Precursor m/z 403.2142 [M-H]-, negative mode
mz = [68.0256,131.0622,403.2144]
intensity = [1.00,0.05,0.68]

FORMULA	C24H28N4O2
PRECURSOR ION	C24H27N4O2-
FRAGMENTS	68.0256 C2H2N3-
SMILES	COc1ccc(C2(CNC(=O)c3ccccc3Cn3cncn3)CCCCC2)cc1
INSTRUMENT	Bruker timsTOF Pro 2
COLLISION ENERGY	20/40/60 eV combined
CCS	203.6
